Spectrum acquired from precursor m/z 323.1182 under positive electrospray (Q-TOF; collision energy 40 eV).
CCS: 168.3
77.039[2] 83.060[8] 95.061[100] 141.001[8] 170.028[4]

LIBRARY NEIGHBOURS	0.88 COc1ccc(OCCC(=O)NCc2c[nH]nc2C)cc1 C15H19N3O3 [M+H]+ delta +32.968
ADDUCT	[M+H]+
CANDIDATE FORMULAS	C14H18N4O3S (+3.0 ppm), C12H15FN8S (-4.7 ppm), C16H16F2N2O3 (-6.1 ppm), C9H18F4N4O2S (+7.0 ppm); 60 CHNOPSFCl formulas within 10 ppm
FORMULA	C14H18N4O3S
FRAGMENTS	170.028 C7H8NO2S+; 141.001 C6H5O2S+; 95.061 C5H7N2+; 83.060 C4H7N2+
SMILES	Cn1cc(CNC(=O)CCNS(=O)(=O)c2ccccc2)cn1
